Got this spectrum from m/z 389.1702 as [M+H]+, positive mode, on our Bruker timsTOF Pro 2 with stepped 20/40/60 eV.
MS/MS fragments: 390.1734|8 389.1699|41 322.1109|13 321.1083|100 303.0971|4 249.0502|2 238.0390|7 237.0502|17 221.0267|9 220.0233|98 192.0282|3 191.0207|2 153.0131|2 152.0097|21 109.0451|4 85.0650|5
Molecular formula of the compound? C21H25FN2O2S. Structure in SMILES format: O=C(c1csc(Cc2cccc(F)c2)n1)N(CC1CCCO1)C1CCCC1.
